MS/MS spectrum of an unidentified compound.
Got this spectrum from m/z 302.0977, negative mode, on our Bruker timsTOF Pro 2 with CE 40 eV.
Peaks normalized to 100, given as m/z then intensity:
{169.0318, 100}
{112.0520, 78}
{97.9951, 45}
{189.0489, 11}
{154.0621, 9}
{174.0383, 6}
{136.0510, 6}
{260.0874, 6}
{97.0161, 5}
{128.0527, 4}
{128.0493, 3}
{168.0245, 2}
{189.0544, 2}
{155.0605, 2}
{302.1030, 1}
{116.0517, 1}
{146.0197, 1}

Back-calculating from [M-H]-, 302.0977 + 1.0073 yields a neutral mass of 303.1050 Da.
For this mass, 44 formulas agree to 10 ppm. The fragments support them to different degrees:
C13H22NO3PS -2.7 ppm, 100%
C15H17N3O2S +2.7 ppm, 100%
C12H15F2N3O4 +6.3 ppm, 99%
C8H14FN9OS +7.8 ppm, 100%
Fragment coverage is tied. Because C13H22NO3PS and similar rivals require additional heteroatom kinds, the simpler C15H17N3O2S is chosen (+2.7 ppm; RDBE 9).
Formulas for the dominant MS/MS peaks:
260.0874 C13H14N3OS-, loss of ketene (C2H2O)
189.0489 C10H9N2S-, loss of C5H7NO2
174.0383 C10H8NS-, loss of C5H8N2O2
97.9951 C3H2N2S-, loss of C12H14NO2
97.0161 C4H3NO2-, loss of C11H13N2S
Fragment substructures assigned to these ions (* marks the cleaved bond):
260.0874 *N(C)CC(=O)Nc1nc(Cc2ccccc2)cs1
189.0489 *Nc1nc(Cc2ccccc2)cs1
174.0383 *c1nc(Cc2ccccc2)cs1
97.9951 *Nc1nc(*)cs1
These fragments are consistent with N-(4-benzyl-1,3-thiazol-2-yl)-2-(N-methylacetamido)acetamide, C15H17N3O2S (CC(=O)N(C)CC(=O)Nc1nc(Cc2ccccc2)cs1).
